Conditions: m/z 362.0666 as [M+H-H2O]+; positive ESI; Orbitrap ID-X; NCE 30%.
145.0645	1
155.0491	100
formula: C21H17NO2S2
precursor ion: C21H16NOS2+
smiles: O=C(NCC(O)(c1ccsc1)c1cccs1)c1cccc2ccccc12
